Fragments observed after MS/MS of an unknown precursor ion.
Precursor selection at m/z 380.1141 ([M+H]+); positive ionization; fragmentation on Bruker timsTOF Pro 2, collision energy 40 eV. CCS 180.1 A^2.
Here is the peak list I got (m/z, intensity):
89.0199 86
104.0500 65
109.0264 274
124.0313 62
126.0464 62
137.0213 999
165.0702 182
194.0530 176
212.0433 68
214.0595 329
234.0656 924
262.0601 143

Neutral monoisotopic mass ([M+H]+): 380.1141 - 1.0073 = 379.1068 Da
Formula: C17H13F4N5O, +3.2 ppm, RDBE 12 (one of 127 candidates at 10 ppm).
Breaking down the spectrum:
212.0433 C9H5F3N3+, loss of C8H9FN2O
194.0530 C9H6F2N3+, loss of C8H8F2N2O
126.0464 C5H5FN3+, loss of C12H9F3N2O
109.0264 C4H4F3+, loss of C13H10FN5O
89.0199 C4H3F2+, loss of C13H11F2N5O
Assigned: 2-fluoro-5-[3-(3-phenyl-1,2,4-oxadiazol-5-yl)-3-(trifluoromethyl)pyrrolidin-1-yl]pyrazine / C17H13F4N5O / Fc1cnc(N2CCC(c3nc(-c4ccccc4)no3)(C(F)(F)F)C2)cn1
Similar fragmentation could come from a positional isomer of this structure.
